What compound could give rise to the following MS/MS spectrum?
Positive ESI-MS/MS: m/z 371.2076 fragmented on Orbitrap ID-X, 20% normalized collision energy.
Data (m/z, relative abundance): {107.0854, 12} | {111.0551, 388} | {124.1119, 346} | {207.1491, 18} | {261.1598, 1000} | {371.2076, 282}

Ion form [M+H]+; neutral M computed as 371.2076 - 1.0073 = 370.2003.
28 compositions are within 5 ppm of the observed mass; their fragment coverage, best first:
C20H26N4O3 -0.5 ppm, 100%
C10H24F2N10O3 +0.6 ppm, 100%
C15H27ClN8O +1.9 ppm, 100%
Tie-break: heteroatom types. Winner C20H26N4O3 (-0.5 ppm, RDBE 10); runner-up C10H24F2N10O3 needs more element kinds.
Annotated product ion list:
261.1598 C15H21N2O2+, loss of C5H6N2O
124.1119 C8H14N+, loss of C12H13N3O3
111.0551 C5H7N2O+, loss of C15H20N2O2
Explained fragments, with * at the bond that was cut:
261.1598 *CC12CCCC1CN(C(=O)Cc1c(C)noc1C)C2
124.1119 *CC12CCCC1CN(*)C2
111.0551 *Oc1ncc(C)cn1
Best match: Cc1cnc(OCC23CCCC2CN(C(=O)Cc2c(C)noc2C)C3)nc1 [C20H26N4O3]
